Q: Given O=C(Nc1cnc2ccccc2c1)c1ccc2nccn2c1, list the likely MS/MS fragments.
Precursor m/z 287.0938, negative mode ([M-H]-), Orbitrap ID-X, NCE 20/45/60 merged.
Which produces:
m=41.9981 i=8 CNO-
m=91.0297 i=3
m=117.0454 i=80 C7H5N2-
m=169.0404 i=3 C10H5N2O-
m=269.0835 i=5 C17H9N4-
m=287.0940 i=100 C17H11N4O-
